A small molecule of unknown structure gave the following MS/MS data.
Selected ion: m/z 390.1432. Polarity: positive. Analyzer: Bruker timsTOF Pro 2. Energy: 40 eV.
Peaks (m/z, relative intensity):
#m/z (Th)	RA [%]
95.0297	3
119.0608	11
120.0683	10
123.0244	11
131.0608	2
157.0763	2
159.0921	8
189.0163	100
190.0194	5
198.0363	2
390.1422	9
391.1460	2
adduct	[M+H]+
fragments	189.0163 C8H4F3O2+, 123.0244 C7H4FO+, 119.0608 C7H7N2+
formula	C20H18F3N3O2
rdbe	12
smiles	O=C(c1ccccc1OC(F)(F)F)N1CCC(c2c[nH]c3ncccc23)CC1
